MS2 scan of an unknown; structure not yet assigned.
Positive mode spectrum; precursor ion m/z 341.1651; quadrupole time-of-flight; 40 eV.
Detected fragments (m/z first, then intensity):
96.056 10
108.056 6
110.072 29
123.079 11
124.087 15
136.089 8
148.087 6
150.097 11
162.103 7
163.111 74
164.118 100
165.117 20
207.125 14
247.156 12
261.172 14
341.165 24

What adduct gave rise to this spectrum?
[M+H]+
Assign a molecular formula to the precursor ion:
C15H25N4O3S+
Identify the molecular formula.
C15H24N4O3S
Predicted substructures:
amide, sulfone, piperidine, pyrazole
SMILES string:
Cn1nccc1N1CCCC(NC(=O)C2(S(C)(=O)=O)CCC2)C1
